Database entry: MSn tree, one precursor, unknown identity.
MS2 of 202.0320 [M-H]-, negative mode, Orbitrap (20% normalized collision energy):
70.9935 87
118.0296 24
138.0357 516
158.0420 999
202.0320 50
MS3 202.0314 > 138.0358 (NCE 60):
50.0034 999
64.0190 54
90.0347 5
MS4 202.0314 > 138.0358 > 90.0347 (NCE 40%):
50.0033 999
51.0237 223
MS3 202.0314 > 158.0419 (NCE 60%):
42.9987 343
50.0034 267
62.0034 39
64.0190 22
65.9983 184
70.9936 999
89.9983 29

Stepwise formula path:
C8H6F2NO3- -(CHFO2)-> C7H5FNO- -(CHFO)-> C6H4N-
C8H6F2NO3- -(CO2)-> C7H6F2NO-
{"formula": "C8H7F2NO3", "smiles": "O=C(O)c1oc(C2CC2)nc1C(F)F"}
